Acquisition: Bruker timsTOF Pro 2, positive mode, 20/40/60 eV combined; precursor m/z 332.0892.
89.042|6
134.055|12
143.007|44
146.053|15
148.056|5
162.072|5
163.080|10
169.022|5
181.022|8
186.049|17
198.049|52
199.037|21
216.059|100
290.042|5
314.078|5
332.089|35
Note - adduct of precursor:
[M+H]+
What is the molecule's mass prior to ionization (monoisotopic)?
331.0809
MolecularFormula:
C15H19ClFNO2S
Fragment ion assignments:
216.059 C10H12ClFNO+; 198.049 C10H10ClFN+; 143.007 C7H5ClF+
Which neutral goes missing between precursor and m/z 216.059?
C5H8OS
2D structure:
C1(c2ccc(Cl)c(F)c2)OCCC1NC(=O)CSC(C)C
